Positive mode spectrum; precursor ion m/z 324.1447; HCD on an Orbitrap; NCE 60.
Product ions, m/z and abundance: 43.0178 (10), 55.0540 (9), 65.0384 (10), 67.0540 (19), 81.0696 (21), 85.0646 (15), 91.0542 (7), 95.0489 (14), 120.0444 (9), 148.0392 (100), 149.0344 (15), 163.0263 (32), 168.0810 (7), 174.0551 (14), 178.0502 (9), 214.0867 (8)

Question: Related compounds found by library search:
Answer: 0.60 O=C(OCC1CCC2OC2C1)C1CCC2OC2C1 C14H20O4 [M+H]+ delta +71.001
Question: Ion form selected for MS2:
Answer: [M+NH4]+
Question: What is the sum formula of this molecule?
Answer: C16H18O6
Question: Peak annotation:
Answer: 91.0542 C7H7+
Question: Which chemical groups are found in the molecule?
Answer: lactone; ketone; phenol; benzene ring; epoxide
Question: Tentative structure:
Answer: CC1CCCC2OC2C(=O)c2c(O)cc(O)cc2CC(=O)O1
Question: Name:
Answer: 10,11-Epoxycurvularin
Question: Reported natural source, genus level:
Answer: Penicillium
